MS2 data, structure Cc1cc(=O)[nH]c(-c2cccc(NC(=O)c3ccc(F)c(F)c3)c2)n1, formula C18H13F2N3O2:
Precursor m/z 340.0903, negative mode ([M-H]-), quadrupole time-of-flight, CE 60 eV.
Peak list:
strong (>30%): 73.008 93.015 113.022 183.056 226.063
medium (5-30%): 115.030 141.046 143.026
weak (<5%): 72.000 117.046 133.040
